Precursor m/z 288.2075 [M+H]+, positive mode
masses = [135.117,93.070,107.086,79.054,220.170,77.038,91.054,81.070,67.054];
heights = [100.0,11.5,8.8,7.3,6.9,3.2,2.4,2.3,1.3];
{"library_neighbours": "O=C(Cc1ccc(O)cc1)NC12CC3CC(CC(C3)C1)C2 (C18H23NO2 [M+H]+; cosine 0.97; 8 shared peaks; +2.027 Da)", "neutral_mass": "287.1998", "candidate_formulas": "C17H25N3O (+1.6 ppm), C7H23F2N9O (+3.0 ppm), C16H30ClNO (-4.8 ppm), C10H22FN9 (+7.0 ppm); 7 CHNOPSFCl formulas within 10 ppm", "formula": "C17H25N3O", "fragments": "135.117 C10H15+; 107.086 C8H11+; 93.070 C7H9+", "smiles": "O=C(NCCCn1ccnc1)C12CC3CC(CC(C3)C1)C2", "instrument": "Bruker timsTOF Pro 2", "collision_energy": "60 eV", "ccs": "175.5"}
